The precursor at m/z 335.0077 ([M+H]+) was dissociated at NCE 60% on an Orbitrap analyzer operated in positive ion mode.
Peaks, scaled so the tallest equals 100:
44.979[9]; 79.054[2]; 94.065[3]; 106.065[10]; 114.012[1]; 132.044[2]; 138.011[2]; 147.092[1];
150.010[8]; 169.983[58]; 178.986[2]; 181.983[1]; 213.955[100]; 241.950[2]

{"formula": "C15H11ClN2OS2", "smiles": "O=C(CSc1nc2cc(Cl)ccc2s1)Nc1ccccc1"}
